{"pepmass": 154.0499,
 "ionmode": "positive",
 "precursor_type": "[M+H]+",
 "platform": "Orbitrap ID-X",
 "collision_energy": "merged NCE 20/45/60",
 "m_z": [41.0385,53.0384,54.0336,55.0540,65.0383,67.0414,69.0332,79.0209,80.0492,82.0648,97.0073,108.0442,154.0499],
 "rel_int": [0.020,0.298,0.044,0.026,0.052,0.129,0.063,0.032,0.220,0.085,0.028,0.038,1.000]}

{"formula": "C7H7NO3", "smiles": "O=C(O)c1ncc(C2CC2)o1"}
